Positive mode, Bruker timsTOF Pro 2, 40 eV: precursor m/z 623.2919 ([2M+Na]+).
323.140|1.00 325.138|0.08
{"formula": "C14H24N2O3S", "fragments": "323.140 C14H24N2NaO3S+"}
